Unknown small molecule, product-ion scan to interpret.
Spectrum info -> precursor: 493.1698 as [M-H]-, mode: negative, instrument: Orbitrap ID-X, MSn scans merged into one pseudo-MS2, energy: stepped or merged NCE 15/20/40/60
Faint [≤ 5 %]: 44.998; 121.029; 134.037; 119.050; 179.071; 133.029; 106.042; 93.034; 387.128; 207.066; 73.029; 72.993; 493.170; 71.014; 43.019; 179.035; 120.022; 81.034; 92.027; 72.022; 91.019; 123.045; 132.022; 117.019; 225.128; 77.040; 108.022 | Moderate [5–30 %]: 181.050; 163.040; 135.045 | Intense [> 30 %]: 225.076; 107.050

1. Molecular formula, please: C24H30O11
2. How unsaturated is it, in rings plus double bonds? 10
3. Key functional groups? ester, phenol, alcohol, glycoside, benzene ring
4. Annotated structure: CC(O)C(O)(Cc1ccc(O)cc1)C(=O)OCc1ccc(OC2OC(CO)C(O)C(O)C2O)cc1
5. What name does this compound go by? challenge-204
